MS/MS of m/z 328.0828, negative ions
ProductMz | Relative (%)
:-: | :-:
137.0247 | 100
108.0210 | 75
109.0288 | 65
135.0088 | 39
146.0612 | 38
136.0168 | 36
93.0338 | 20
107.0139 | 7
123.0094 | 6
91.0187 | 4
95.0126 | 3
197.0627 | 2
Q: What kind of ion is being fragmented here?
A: [M-H]-
Q: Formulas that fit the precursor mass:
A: C17H15NO6 (+0.4 ppm), C10H12FN7O5 (+5.1 ppm), C11H20ClNO8 (+7.1 ppm), C12H19Cl2F2N3O (+8.4 ppm), C8H18ClFN7O2P (-9.5 ppm); 65 CHNOPSFCl formulas within 10 ppm
Q: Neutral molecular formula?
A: C17H15NO6
Q: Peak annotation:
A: 146.0612 C9H8NO-; 137.0247 C7H5O3-; 135.0088 C7H3O3-; 109.0288 C6H5O2-; 108.0210 C6H4O2-
Q: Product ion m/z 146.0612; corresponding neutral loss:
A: C8H6O5
Q: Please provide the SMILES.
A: O=C(O)c1ccc(C(=O)NCCOc2ccc3c(c2)OCO3)cc1
Q: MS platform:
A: Bruker timsTOF Pro 2
Q: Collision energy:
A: 40 eV
Q: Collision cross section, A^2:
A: 188.1
